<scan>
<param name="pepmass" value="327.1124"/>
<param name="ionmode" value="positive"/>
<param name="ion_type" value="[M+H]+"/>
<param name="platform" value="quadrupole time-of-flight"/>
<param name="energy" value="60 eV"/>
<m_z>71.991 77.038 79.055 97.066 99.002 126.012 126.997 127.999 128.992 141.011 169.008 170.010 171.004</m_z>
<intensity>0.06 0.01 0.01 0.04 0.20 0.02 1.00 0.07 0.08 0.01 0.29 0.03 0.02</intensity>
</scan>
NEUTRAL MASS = 326.1049
PRECURSOR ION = C13H19N4O4S+
FRAGMENTS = 169.008 C6H5N2O2S+, 126.997 C4H3N2OS+, 99.002 C3H3N2S+
FORMULA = C13H18N4O4S
RDBE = 7
GROUPS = amide; thiazole
SMILES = CC(=O)Nc1nc(C(=O)NCC2(C(N)=O)CCOCC2)cs1
